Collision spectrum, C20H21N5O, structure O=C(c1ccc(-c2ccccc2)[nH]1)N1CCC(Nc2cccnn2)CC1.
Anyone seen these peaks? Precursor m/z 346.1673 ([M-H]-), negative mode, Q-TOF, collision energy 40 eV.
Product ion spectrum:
strong (>30%): 346.168 177.115 94.041
medium (5-30%): 251.119 185.072 142.066
weak (<5%): 175.100 120.056
